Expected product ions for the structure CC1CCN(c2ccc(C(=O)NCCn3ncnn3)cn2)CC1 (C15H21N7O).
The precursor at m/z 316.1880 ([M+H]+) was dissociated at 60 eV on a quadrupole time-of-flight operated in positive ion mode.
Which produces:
Mz 98.0968 Int 30 [C6H12N+]
Mz 133.0401 Int 19 [C7H5N2O+]
Mz 133.0767 Int 37 [C8H9N2+]
Mz 161.1079 Int 41 [C10H13N2+]
Mz 175.0989 Int 23
Mz 175.1237 Int 40 [C11H15N2+]
Mz 176.1312 Int 100 [C11H16N2+]
Mz 203.1188 Int 50 [C12H15N2O+]
